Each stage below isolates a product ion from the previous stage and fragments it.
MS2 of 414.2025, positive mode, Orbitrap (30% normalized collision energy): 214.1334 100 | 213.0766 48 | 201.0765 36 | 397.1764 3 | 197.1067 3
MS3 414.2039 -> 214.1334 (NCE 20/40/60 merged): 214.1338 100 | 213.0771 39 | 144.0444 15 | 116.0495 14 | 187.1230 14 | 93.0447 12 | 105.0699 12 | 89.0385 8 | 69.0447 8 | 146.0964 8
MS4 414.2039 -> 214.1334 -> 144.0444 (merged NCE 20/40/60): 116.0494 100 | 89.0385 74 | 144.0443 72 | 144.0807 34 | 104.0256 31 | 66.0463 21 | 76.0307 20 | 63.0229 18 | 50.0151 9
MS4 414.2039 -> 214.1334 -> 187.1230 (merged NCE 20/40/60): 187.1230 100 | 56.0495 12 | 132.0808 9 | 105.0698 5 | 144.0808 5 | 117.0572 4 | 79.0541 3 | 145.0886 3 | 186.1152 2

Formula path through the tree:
C23H24N7O+ -(C10H8N4O)-> C13H16N3+ -(CHN)-> C12H15N2+
What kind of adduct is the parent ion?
[M+H]+
Elemental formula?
C23H23N7O
Structure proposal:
Cc1ccc(C)c(-n2ncc(NCc3nnc4n(C)c(=O)c5ccccc5n34)c2C)c1
